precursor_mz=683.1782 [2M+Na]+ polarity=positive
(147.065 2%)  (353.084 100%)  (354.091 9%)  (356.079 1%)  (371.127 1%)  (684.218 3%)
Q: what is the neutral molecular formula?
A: C13H13F3N4O3
Q: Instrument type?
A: Bruker timsTOF Pro 2
Q: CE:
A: 20 eV
Q: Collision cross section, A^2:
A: 241.2
